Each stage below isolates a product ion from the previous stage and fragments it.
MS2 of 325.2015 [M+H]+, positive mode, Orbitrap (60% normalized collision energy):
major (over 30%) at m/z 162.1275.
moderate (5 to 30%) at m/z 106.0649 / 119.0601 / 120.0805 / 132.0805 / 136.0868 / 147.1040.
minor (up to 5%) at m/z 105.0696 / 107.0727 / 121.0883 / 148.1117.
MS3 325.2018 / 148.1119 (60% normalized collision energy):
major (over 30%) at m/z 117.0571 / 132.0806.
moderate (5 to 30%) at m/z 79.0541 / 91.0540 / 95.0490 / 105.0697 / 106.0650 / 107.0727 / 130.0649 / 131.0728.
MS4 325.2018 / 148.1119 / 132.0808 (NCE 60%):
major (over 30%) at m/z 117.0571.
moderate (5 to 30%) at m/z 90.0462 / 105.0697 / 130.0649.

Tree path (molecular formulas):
C19H25N4O+, minus C9H11N3O gives C10H14N+, minus CH4 gives C9H10N+
Which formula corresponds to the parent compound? C19H24N4O
SMILES: Cc1cccc(C=NNC(=O)C(CC)Nc2ccc(C)cc2C)n1
